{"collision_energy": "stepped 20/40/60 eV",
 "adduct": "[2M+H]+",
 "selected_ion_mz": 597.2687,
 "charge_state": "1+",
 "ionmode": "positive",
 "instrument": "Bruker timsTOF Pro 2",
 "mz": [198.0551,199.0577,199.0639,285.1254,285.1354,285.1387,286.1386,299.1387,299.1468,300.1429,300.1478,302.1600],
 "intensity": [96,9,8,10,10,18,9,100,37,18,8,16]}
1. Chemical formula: C17H18N2O3
2. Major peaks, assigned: 299.1387 C17H19N2O3+; 198.0551 C12H8NO2+
3. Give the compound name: [(2S)-1-[4-(pyridin-3-yloxy)benzoyl]pyrrolidin-2-yl]methanol
4. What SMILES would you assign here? O=C(c1ccc(Oc2cccnc2)cc1)N1CCCC1CO
